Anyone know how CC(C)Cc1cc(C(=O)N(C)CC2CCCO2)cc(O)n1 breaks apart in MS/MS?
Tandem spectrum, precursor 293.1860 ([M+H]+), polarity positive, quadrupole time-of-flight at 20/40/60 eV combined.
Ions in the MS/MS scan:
84.0813 3
91.0547 2
94.0294 13
98.0972 2
107.0861 2
108.0452 4
150.0923 5
151.0994 4
178.0871 19
196.0975 5
209.1293 16
293.1866 100
Ion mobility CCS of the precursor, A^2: 175.1
